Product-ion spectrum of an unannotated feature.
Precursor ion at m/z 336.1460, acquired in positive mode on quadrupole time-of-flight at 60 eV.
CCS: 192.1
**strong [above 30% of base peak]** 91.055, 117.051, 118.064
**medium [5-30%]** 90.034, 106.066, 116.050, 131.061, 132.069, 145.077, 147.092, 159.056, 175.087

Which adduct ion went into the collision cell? [M+H]+
Molecular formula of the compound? C18H17N5O2
Output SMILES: Cc1nc(C(=O)NC2CC(=O)N(C)C2c2cccnc2)ccc1C#N
